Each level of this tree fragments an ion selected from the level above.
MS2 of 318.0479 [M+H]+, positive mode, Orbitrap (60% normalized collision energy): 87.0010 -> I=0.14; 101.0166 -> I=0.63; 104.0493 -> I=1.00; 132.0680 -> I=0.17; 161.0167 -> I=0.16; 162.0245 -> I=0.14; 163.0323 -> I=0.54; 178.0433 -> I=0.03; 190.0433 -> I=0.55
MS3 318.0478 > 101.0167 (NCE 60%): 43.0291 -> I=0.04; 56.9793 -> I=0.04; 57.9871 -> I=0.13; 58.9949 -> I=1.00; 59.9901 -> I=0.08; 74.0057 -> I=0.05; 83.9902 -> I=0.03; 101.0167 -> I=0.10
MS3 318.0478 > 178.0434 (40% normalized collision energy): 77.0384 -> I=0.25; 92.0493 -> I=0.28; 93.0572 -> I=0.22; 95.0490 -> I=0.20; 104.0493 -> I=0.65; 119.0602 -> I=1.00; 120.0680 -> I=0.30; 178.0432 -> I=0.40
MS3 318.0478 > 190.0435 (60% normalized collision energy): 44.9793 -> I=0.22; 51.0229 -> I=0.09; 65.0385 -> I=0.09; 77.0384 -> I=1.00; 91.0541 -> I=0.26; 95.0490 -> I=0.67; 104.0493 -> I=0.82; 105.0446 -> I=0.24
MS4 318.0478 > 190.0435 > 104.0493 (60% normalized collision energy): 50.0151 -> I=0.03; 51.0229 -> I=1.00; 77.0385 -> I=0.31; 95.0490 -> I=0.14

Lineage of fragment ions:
C13H12N5OS2+ -(C10H7N3OS)-> C3H5N2S+
C13H12N5OS2+ -(C5H4N2OS)-> C8H8N3S+
C13H12N5OS2+ -(C4H4N2OS)-> C9H8N3S+
{"formula": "C13H11N5OS2", "smiles": "c1csc(NC(=O)CSc2ncn(-c3ccccc3)n2)n1"}
